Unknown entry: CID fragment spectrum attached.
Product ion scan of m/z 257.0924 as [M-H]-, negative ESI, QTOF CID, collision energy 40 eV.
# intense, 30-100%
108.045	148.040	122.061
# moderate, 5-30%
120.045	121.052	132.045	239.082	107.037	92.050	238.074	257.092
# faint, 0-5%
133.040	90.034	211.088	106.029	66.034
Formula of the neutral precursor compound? C14H14N2O3
Proposed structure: Cc1ccc(C(=O)Nc2ccc(O)cc2C)c(=O)[nH]1
Any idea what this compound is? N-(4-hydroxy-2-methylphenyl)-6-methyl-2-oxo-1,2-dihydropyridine-3-carboxamide
